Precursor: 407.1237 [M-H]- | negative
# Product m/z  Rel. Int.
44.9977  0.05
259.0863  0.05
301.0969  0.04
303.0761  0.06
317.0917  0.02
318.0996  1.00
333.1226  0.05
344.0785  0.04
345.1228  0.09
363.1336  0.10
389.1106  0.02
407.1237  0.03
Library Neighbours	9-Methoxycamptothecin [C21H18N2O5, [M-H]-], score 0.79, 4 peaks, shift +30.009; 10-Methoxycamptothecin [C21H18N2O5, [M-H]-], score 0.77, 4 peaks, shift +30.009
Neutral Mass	408.1321
Candidate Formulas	C13H26ClFN2O9 (-0.3 ppm), C14H24N4O8S (-1.2 ppm), C22H20N2O6 (-2.8 ppm), C10H17F5N8O4 (+4.1 ppm); 99 CHNOPSFCl formulas within 5 ppm
Formula	C22H20N2O6
Smiles	CCC1(O)C(=O)OCc2c1cc1n(c2=O)C(OCCO)c2cc3ccccc3nc2-1
Instrument	Orbitrap ID-X, MSn scans merged into one pseudo-MS2
Collision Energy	merged NCE 15/20/40/60
